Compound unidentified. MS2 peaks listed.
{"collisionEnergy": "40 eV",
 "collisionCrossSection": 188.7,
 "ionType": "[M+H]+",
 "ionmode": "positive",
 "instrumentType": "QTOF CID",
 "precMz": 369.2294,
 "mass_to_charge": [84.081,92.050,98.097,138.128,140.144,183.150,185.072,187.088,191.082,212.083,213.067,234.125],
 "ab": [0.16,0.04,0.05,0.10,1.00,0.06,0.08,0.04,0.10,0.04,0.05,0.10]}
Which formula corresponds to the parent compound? C21H28N4O2
Structural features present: amide; tertiary amine; pyridine; piperidine
Which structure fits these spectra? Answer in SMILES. CC(C)CN1CCC(NC(=O)c2ncccc2OCc2ccncc2)CC1
